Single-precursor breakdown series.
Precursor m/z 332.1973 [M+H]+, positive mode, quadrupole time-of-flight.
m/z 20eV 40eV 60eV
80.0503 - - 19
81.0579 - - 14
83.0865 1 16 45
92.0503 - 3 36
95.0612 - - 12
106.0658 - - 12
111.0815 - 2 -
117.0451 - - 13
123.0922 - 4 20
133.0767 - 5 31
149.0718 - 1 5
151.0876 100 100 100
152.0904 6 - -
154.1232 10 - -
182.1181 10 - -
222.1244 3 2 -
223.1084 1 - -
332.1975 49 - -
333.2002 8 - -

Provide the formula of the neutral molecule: C18H25N3O3. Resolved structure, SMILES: Cc1ccc2c(n1)OCCN2C(=O)C(C)NC(=O)C1CCCCC1. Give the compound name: N-[(2S)-1-{6-methyl-1H,2H,3H-pyrido[2,3-b][1,4]oxazin-1-yl}-1-oxopropan-2-yl]cyclohexanecarboxamide.
